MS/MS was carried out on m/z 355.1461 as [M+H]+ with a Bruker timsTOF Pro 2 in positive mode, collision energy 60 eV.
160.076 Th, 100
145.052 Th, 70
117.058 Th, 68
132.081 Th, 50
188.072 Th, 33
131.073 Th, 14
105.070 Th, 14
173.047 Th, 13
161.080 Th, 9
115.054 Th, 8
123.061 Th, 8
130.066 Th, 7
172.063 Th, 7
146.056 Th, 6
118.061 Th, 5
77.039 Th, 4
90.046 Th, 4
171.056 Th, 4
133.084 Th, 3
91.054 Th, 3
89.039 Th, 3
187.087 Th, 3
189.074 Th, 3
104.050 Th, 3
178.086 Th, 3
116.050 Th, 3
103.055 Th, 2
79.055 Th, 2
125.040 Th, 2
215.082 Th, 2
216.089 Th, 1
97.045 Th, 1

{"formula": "C20H19FN2O3", "fragments": "173.047 C10H7NO2+; 160.076 C10H10NO+; 145.052 C9H7NO+; 132.081 C9H10N+; 131.073 C9H9N+; 117.058 C8H7N+; 115.054 C9H7+; 105.070 C8H9+", "diagnostic_ions": "77.039 = phenyl", "smiles": "CC1(C)C(=O)Nc2cc(C(=O)N3CCOc4cccc(F)c4C3)ccc21"}
